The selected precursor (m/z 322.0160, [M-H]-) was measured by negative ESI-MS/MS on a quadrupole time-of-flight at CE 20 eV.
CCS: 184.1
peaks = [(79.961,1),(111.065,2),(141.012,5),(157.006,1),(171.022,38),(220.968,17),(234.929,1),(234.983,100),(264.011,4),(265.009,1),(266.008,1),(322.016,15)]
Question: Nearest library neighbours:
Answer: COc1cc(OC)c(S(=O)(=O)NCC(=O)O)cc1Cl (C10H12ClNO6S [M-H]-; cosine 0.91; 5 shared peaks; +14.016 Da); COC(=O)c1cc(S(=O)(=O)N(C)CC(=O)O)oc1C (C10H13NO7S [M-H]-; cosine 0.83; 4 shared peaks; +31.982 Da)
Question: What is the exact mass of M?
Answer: 323.0230
Question: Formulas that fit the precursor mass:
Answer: C13H2F5N5 (+0.7 ppm), C11H14ClNO6S (+0.7 ppm), C6H10F4N5O2PS (+1.2 ppm), C7H12F3N3O4S2 (+3.5 ppm), C10H11FNO8P (+8.2 ppm); 91 CHNOPSFCl formulas within 10 ppm
Question: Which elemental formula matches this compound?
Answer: C11H14ClNO6S
Question: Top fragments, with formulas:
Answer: 264.011 C9H11ClNO4S-, 234.983 C8H8ClO4S-, 220.968 C7H6ClO4S-, 171.022 C8H8ClO2-, 141.012 C7H6ClO-
Question: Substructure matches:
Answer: carboxylic acid; methoxy; sulfonamide; benzene ring; aryl chloride
Question: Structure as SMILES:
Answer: CN(CC(=O)O)S(=O)(=O)c1cc(Cl)c(OC)cc1OC
